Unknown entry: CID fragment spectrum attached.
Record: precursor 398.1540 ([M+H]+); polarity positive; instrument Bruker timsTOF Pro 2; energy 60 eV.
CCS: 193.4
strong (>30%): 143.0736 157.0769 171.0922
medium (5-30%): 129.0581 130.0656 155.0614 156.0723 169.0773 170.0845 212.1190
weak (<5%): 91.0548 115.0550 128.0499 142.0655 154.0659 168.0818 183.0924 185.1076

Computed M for [M+H]+: 398.1540 - 1.0073 = 397.1467
Mass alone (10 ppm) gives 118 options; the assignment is C21H23N3O3S, error +1.8 ppm, RDBE 12.
Interpreting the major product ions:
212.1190 C13H14N3+, loss of C8H10O3S
171.0922 C11H11N2+, loss of C10H13NO3S
169.0773 C11H9N2+, loss of C10H15NO3S
157.0769 C10H9N2+, loss of C11H15NO3S
155.0614 C10H7N2+, loss of C11H17NO3S
Identity: 4-[4-(2-methoxy-5-methylbenzenesulfonyl)piperazin-1-yl]isoquinoline, C21H23N3O3S, structure c1cccc2cncc(N3CCN(S(=O)(=O)c4cc(C)ccc4OC)CC3)c12.
